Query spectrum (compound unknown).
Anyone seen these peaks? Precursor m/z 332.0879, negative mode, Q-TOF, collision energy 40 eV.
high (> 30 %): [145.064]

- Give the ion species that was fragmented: [M-H]-
- Which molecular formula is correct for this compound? C16H16FN3O2S
- Putative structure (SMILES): Cc1ccc(CS(=O)(=O)Nc2cc3cn[nH]c3cc2C)cc1F
- Structure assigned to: 1-(3-fluoro-4-methylphenyl)-N-(6-methyl-1H-indazol-5-yl)methanesulfonamide
